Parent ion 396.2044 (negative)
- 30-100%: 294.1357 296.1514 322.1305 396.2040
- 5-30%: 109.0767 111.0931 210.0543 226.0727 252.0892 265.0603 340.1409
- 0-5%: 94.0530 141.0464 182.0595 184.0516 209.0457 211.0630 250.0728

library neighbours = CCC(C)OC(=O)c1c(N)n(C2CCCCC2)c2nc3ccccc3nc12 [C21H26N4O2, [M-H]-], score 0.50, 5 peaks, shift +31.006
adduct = [M-H]-
neutral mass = 397.2114
candidate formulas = C21H27N5O3 (+0.7 ppm), C16H27F4N5O2 (+4.0 ppm), C16H33FN3O5P (-6.3 ppm); 54 CHNOPSFCl formulas within 10 ppm
formula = C21H27N5O3
precursor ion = C21H26N5O3-
fragments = 322.1305 C17H16N5O2-; 296.1514 C16H18N5O-; 294.1357 C16H16N5O-; 252.0892 C13H10N5O-; 226.0727 C11H8N5O-
smiles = CC(C)CC(Nc1nc2c(cnn2-c2ccccc2)c(=O)[nH]1)C(=O)OC(C)(C)C
instrument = Bruker timsTOF Pro 2
collision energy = 20/40/60 eV combined
ccs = 206.8
